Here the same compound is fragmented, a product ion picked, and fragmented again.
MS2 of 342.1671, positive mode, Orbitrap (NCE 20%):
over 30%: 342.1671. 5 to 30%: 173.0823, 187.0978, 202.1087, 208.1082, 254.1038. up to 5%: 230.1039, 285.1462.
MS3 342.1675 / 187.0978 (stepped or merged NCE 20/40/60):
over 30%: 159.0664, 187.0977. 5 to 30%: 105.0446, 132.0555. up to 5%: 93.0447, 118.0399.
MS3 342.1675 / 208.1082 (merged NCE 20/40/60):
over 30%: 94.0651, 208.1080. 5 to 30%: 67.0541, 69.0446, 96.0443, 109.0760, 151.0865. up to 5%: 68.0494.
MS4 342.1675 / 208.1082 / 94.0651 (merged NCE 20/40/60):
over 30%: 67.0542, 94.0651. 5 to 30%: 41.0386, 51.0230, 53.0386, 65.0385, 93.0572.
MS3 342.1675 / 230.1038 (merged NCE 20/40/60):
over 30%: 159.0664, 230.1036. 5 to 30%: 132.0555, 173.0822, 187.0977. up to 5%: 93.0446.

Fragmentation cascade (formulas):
C16H20N7O2+, minus C6H9N3O2 gives C10H11N4+
C16H20N7O2+, minus C6H6N4 gives C10H14N3O2+
1. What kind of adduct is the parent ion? [M+H]+
2. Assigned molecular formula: C16H19N7O2
3. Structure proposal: N1(c2cc(=O)n(C)c(=O)n2C)CCC(Nc2ncnn3cccc23)C1
